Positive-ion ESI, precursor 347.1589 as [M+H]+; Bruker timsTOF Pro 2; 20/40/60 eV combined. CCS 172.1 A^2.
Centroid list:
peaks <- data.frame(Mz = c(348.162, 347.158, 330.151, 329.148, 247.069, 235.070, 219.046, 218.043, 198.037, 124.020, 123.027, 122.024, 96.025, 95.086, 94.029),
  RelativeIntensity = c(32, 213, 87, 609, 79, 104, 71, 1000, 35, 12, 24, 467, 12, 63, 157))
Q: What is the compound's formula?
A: C16H21F3N2O3
Q: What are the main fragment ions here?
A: 329.148 C16H20F3N2O2+, 218.043 C9H7F3NO2+, 122.024 C6H4NO2+
Q: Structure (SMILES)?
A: CC(Oc1ncccc1C(=O)NCC1(CO)CCCC1)C(F)(F)F
